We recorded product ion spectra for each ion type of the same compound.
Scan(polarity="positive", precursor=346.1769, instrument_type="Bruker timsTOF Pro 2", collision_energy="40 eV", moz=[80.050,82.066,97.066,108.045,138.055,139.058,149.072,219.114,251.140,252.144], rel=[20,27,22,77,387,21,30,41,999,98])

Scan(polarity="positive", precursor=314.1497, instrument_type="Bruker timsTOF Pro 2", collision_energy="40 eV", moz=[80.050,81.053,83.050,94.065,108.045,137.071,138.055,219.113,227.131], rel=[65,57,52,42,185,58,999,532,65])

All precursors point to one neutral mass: 345.1696 from 346.1769 as [M+H]+; 345.1686 from 314.1497 as [M+H-CH3OH]+.
Question: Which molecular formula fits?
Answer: C18H23N3O4
Question: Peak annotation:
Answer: from the [M+H]+ precursor, 251.140 C13H19N2O3+, 219.114 C12H15N2O2+, 149.072 C8H9N2O+, 138.055 C7H8NO2+, 108.045 C6H6NO+
Question: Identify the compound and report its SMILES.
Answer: C1(OC)CC(COc2cccnc2)N(C(=O)c2cc(CCC)on2)C1
Question: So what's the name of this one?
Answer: 3-{[(2R,4R)-4-methoxy-1-(5-propyl-1,2-oxazole-3-carbonyl)pyrrolidin-2-yl]methoxy}pyridine
